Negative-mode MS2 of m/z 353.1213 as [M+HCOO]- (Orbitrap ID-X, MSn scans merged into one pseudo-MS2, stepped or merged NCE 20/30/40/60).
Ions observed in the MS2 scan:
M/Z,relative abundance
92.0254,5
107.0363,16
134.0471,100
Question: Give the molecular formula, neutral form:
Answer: C12H16N6O4
Question: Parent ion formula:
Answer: C13H17N6O6-
Question: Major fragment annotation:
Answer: 134.0471 C5H4N5-
Question: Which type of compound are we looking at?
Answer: Nucleosides, nucleotides, and analogues / Purine nucleosides
Question: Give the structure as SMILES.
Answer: CCNC(=O)C1OC(n2cnc3c(N)ncnc32)C(O)C1O
Question: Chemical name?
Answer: N-ETHYL-5'-CARBOXAMIDO ADENOSINE
